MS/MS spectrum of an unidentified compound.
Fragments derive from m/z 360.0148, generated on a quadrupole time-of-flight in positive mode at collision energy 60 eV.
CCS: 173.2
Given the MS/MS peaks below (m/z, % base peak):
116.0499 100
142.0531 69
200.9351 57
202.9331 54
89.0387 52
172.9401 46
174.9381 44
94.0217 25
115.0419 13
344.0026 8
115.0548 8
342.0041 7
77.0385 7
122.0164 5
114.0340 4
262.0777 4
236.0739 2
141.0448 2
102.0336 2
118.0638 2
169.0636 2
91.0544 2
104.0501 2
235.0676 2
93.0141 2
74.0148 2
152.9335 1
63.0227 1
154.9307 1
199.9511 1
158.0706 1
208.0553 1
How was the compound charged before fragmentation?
[M+H]+
Predicted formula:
C16H11BrFN3O
SMILES:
c1cn(-c2ccccc2)nc1NC(=O)c1c(F)cccc1Br
